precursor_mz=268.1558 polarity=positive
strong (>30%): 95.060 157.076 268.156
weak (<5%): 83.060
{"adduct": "[M+H]+", "neutral_mass": "267.1484", "formula": "C15H17N5", "precursor_ion": "C15H18N5+", "smiles": "Cn1ccnc1CNCc1ccc(-n2ccnc2)cc1", "instrument": "Orbitrap ID-X", "collision_energy": "NCE 20"}
